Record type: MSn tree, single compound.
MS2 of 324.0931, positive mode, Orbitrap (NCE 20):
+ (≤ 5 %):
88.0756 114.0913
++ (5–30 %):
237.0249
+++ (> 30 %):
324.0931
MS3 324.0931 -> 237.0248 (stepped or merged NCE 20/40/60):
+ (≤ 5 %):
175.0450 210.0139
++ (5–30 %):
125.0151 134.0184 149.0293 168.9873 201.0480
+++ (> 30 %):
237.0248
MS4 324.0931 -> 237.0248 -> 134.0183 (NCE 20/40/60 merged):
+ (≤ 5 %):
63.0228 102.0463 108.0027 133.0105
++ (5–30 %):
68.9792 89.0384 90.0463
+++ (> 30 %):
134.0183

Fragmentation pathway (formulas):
C15H19ClN3OS+ -(C4H9NO)-> C11H10ClN2S+
Q: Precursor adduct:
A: [M+H]+
Q: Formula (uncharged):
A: C15H18ClN3OS
Q: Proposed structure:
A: OCCN1CCN(c2nc(-c3ccc(Cl)cc3)cs2)CC1
